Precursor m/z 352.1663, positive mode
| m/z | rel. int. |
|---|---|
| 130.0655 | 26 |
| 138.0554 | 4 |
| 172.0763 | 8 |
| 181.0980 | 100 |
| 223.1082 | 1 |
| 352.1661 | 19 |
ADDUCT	[M+H]+
NEUTRAL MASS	351.1583
CANDIDATE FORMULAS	C20H21N3O3 (+2.1 ppm), C19H26ClNO3 (-3.1 ppm), C15H27F2N3S2 (-6.9 ppm), C25H21NO (-9.4 ppm); 51 CHNOPSFCl formulas within 10 ppm
FORMULA	C20H21N3O3
FRAGMENTS	181.0980 C9H13N2O2+, 172.0763 C11H10NO+, 138.0554 C7H8NO2+, 130.0655 C9H8N+
DIAGNOSTIC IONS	130.0655 = indolylmethyl (quinolinium)
RDBE	12
SMILES	O=C(CCc1c[nH]c2ccccc12)N1CCN(C(=O)c2ccco2)CC1
INSTRUMENT	Bruker timsTOF Pro 2
COLLISION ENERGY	20 eV
CCS	182.3
